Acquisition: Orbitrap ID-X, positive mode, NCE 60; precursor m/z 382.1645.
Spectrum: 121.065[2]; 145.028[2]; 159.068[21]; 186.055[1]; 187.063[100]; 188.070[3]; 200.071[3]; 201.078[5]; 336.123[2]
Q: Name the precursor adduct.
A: [M+H]+
Q: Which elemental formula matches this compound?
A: C22H23NO5
Q: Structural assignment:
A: CCOCCn1ccc2c(OCC(=O)c3ccc(OC)cc3)cccc2c1=O
